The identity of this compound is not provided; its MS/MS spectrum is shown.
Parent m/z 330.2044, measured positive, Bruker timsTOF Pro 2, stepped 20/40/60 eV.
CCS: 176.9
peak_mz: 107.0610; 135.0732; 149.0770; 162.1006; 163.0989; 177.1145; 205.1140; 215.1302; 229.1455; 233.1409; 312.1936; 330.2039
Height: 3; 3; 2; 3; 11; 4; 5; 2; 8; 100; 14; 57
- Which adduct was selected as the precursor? [M+H]+
- Formula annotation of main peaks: 312.1936 C16H22N7+; 233.1409 C12H17N4O+; 163.0989 C8H11N4+
- Note: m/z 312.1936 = C16H22N7+
- Which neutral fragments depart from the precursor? H2O (water) to 312.1936
- Based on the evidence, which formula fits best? C16H23N7O
- Ring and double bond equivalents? 9
- Functional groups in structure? alcohol; aniline nitrogen; piperidine; pyrimidine
- Putative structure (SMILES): N(c1cc(N2CCCC(O)(Cc3nncn3C)C2)ncn1)C1CC1
